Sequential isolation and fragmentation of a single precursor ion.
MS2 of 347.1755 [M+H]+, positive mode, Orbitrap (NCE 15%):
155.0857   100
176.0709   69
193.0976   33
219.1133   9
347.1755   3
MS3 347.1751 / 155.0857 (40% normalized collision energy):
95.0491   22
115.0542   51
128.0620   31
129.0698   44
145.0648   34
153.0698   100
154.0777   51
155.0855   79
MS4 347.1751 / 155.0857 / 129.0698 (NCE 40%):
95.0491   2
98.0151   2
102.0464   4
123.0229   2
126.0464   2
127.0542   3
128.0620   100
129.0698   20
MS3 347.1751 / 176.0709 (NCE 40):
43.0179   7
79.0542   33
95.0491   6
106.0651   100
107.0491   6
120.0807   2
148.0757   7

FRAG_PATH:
C22H23N2O2+, minus C10H12N2O2 gives C12H11+, minus C2H2 gives C10H9+
C22H23N2O2+, minus C12H13N gives C10H10NO2+
Give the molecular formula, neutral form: C22H22N2O2. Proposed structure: CC(=O)Nc1ccc(C)c(C(=O)NC(C)c2cccc3ccccc23)c1. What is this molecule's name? PLpro inhibitor.
